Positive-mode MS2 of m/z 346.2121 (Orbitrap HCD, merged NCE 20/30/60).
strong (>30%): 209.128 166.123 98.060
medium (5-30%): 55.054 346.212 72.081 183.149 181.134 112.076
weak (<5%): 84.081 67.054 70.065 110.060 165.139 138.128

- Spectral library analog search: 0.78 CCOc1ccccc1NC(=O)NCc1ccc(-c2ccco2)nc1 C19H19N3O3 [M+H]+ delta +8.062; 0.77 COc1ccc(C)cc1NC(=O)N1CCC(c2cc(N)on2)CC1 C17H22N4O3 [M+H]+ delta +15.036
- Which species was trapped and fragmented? [M+H]+
- Candidate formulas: C16H31ClF3NO (+0.6 ppm), C17H29F2N3S (-0.6 ppm), C15H31F3NO2P (+1.1 ppm), C19H27N3O3 (-1.2 ppm), C14H27F4N3O2 (+2.6 ppm); 15 CHNOPSFCl formulas within 5 ppm
- What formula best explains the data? C19H27N3O3
- List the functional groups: amide, phenol, urea, benzene ring, piperidine, pyrrolidine
- SMILES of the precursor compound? O=C(NCCc1cccc(O)c1)N1CCC(C(=O)N2CCCC2)CC1
